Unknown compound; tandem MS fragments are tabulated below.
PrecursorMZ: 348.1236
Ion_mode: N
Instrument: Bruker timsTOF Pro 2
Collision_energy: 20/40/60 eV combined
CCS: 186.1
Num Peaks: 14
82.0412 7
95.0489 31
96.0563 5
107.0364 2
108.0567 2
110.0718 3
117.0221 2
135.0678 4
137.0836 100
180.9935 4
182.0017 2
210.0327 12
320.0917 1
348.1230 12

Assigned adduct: [M-H]-. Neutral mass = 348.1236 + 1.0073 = 349.1309 Da.
Formula: C16H20ClN5O2, +0.9 ppm, RDBE 9 (one of 70 candidates at 10 ppm).
Fragment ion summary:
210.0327 C10H9ClNO2-, loss of C6H10N4
137.0836 C6H9N4-, loss of C10H10ClNO2
135.0678 C6H7N4-, loss of C10H12ClNO2
96.0563 C4H6N3-, loss of C12H13ClN2O2
82.0412 C3H4N3-, loss of C13H15ClN2O2
Fragment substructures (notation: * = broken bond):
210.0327 *C(=O)NCc1ccc(Cl)cc1OCC
137.0836 *N1CCn2nc(C)nc2C1
135.0678 *N1CCn2nc(C)nc2C1
82.0412 *c1nc(C)nn1*
Matched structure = N-[(4-chloro-2-ethoxyphenyl)methyl]-2-methyl-5H,6H,7H,8H-[1,2,4]triazolo[1,5-a]pyrazine-7-carboxamide, C16H20ClN5O2, CCOc1cc(Cl)ccc1CNC(=O)N1CCn2nc(C)nc2C1
